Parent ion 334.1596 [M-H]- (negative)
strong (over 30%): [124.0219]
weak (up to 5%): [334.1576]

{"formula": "C17H25N3O2S", "groups": "amide; lactam; tertiary amine; thioether; benzene ring", "smiles": "CCN(CC)CCNC(=O)CC1CSc2ccccc2NC1=O", "instrument": "Orbitrap ID-X", "collision_energy": "NCE 15"}
